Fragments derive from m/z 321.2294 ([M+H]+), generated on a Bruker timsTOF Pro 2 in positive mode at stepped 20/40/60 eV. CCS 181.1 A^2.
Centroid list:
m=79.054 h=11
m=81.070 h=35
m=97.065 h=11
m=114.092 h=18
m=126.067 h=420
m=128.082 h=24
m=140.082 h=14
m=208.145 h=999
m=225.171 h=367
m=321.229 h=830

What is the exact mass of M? 320.2212
Formula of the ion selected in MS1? C17H29N4O2+
Fragment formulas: 225.171 C11H21N4O+, 208.145 C11H18N3O+, 126.067 C5H8N3O+
Looking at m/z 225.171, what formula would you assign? C11H21N4O+
For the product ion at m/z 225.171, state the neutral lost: C6H8O
Which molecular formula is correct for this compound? C17H28N4O2
Unsaturation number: 6
Substructure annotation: amide
Putative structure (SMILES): CC1CC(C(=O)NC2CCCCC2Cc2nn(C)c(=O)n2C)C1
